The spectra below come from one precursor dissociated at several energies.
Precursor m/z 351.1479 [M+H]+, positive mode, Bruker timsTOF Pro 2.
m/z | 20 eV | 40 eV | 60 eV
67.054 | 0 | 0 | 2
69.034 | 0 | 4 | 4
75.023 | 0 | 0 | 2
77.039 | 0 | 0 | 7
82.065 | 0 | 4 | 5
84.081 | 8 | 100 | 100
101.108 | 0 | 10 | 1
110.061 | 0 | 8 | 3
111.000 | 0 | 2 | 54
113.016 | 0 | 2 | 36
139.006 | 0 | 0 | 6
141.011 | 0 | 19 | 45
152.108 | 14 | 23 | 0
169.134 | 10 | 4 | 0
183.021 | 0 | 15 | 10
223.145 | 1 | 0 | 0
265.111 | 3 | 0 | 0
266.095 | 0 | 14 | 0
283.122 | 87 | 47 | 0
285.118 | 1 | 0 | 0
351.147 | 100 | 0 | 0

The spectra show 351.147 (C18H24ClN2O3+) as the strongest signal at low energy, with 84.081 (C5H10N+) taking its place at high energy.
- Peak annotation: 283.122 C14H20ClN2O2+, 266.095 C14H17ClNO2+, 183.021 C9H8ClO2+, 169.134 C9H17N2O+, 152.108 C9H14NO+, 141.011 C7H6ClO+, 113.016 C6H6Cl+, 111.000 C6H4Cl+
- Formula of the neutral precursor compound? C18H23ClN2O3
- Deduced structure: O=C(CCOc1ccc(Cl)cc1)NC1CCN(C(=O)C2CC2)CC1
